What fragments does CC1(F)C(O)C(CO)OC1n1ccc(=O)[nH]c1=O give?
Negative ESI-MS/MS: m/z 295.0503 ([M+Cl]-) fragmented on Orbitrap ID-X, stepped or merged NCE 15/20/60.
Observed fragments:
| mz | Abund |
| ----- | ----- |
| 41.998 | 33 |
| 108.045 | 7 |
| 196.061 | 4 |
| 239.067 | 100 |
| 259.072 | 7 |
| 295.050 | 32 |
